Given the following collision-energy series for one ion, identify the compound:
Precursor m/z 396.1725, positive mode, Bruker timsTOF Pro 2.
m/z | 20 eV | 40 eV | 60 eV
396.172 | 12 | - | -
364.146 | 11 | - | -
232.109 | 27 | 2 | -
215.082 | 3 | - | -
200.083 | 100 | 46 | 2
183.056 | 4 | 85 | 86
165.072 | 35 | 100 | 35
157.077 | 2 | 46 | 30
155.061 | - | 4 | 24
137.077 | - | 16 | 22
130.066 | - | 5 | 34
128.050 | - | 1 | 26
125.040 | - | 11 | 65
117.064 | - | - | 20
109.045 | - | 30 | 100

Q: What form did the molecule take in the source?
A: [M+H]+
Q: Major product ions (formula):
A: 364.146 C21H19FN3O2+, 165.072 C10H10FO+
Q: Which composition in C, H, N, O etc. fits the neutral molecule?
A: C22H22FN3O3
Q: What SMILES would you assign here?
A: COCc1c(C(=O)NC2CCCOc3cc(F)ccc32)cnn1-c1ccccc1
Q: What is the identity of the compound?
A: N-(8-fluoro-2,3,4,5-tetrahydro-1-benzoxepin-5-yl)-5-(methoxymethyl)-1-phenyl-1H-pyrazole-4-carboxamide
